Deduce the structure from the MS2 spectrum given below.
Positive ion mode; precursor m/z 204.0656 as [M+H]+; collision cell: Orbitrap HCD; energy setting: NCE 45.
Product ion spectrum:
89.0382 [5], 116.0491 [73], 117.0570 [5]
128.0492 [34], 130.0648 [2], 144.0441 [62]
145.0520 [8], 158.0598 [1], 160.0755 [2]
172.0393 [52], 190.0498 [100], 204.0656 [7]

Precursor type [M+H]+; M(neutral) = 204.0656 - 1.0073 = 203.0583 Da.
The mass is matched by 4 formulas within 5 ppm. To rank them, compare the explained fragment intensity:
C11H9NO3 +0.4 ppm, 100%
C6H12F3NOS -4.2 ppm, 44%
C9H11F2NS +1.5 ppm, 32%
C6H10ClN5O +4.6 ppm, 20%
m/z 116.0491 unexplained by C6H12F3NOS; explained by C11H9NO3 as C8H6N+.
The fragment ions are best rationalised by C11H9NO3 (delta +0.4 ppm, RDBE 8).
Observed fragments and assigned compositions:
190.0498 C10H8NO3+, loss of CH2
172.0393 C10H6NO2+, loss of methanol (CH4O)
144.0441 C9H6NO+, loss of C2H4O2
128.0492 C9H6N+, loss of C2H4O3
116.0491 C8H6N+, loss of C3H4O3
Compound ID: 4-methoxyquinoline-3-carboxylic acid; molecular formula C11H9NO3; SMILES COc1c(C(=O)O)cnc2ccccc12
